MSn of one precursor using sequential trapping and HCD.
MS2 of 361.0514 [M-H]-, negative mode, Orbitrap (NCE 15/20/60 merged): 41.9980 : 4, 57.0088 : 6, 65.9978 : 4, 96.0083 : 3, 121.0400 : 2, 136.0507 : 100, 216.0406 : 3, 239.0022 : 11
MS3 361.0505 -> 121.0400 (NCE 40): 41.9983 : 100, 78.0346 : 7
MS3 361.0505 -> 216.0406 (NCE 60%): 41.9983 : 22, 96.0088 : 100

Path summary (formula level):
C16H11ClFN4O3- -(C10H6ClFN2O2)-> C6H5N2O-
C16H11ClFN4O3- -(C6H5ClFN)-> C10H6N3O3-
Assigned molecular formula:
C16H12ClFN4O3
Name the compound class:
Phenylpyrrolidines
Write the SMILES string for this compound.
O=C(NNC1CC(=O)N(c2ccc(F)c(Cl)c2)C1=O)c1ccncc1
